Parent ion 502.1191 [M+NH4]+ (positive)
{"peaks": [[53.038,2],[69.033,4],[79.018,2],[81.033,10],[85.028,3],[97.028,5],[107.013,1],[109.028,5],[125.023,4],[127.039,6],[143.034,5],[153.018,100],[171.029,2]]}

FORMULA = C20H20O14
FRAGMENTS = 153.018 C7H5O4+, 143.034 C6H7O4+, 127.039 C6H7O3+, 97.028 C5H5O2+, 81.033 C5H5O+
CLASS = Tannins
SMILES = O=C(OCC1OC(OC(=O)c2cc(O)c(O)c(O)c2)C(O)C(O)C1O)c1cc(O)c(O)c(O)c1
REPORTED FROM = Phyllanthus emblica, Terminalia chebula, Vachellia tortilis and 5 more
INSTRUMENT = Orbitrap ID-X
COLLISION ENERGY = NCE 60%
